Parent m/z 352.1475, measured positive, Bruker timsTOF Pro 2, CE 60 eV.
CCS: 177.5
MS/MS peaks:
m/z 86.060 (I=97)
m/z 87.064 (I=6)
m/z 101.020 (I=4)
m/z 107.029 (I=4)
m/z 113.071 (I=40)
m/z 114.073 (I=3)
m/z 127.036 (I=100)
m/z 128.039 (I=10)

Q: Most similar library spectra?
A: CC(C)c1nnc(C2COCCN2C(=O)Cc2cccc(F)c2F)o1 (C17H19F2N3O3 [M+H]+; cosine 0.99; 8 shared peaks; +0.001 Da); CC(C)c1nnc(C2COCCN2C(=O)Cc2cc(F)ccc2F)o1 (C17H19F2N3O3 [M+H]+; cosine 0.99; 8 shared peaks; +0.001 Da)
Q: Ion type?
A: [M+H]+
Q: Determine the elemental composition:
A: C17H19F2N3O3
Q: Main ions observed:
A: 127.036 C7H5F2+, 113.071 C5H9N2O+, 107.029 C7H4F+, 86.060 C4H8NO+
Q: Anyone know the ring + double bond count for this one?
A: 9
Q: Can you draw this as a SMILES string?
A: CC(C)c1nnc(C2COCCN2C(=O)Cc2ccc(F)cc2F)o1
